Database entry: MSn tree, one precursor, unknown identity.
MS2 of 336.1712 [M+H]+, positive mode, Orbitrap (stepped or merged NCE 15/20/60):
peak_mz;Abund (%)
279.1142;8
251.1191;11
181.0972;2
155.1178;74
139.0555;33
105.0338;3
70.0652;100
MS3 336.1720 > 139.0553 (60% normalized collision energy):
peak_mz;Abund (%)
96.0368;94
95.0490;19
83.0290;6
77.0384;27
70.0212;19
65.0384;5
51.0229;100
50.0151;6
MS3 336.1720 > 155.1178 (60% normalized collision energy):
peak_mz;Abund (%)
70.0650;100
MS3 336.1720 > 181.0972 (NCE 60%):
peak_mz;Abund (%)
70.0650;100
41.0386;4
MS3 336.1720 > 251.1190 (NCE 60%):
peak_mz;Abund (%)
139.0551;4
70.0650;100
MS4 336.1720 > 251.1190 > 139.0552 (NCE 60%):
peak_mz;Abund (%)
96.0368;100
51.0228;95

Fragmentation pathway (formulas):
C17H23FN3O3+ -(C9H15N3O2)-> C8H8FO+
C17H23FN3O3+ -(C9H8FNO2)-> C8H15N2O+
C17H23FN3O3+ -(C8H10FNO)-> C9H13N2O2+
C17H23FN3O3+ -(C4H7NO)-> C13H16FN2O2+ -(C5H8N2O)-> C8H8FO+
{"formula": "C17H22FN3O3", "smiles": "COc1ccc(CNC(=O)N2CCCC2C(=O)NC2CC2)cc1F"}
